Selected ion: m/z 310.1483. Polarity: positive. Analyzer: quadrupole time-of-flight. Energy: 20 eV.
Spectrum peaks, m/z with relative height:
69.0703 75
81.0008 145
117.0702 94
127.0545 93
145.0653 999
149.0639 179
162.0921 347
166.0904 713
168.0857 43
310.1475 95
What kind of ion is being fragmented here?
[M+H]+
Neutral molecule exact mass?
309.1399
Precursor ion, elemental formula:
C16H24NO3S+
Note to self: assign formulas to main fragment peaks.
166.0904 C6H16NO2S+; 162.0921 C10H12NO+; 145.0653 C10H9O+
Label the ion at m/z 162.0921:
C10H12NO+
m/z 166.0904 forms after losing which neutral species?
C10H8O
Candidate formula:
C16H23NO3S
Double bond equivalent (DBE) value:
6
Which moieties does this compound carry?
amide; sulfone; benzene ring
Annotation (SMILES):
CC(C)(CCS(C)(=O)=O)NC(=O)C1CC1c1ccccc1
Identify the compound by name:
(1S,2S)-N-(4-methanesulfonyl-2-methylbutan-2-yl)-2-phenylcyclopropane-1-carboxamide
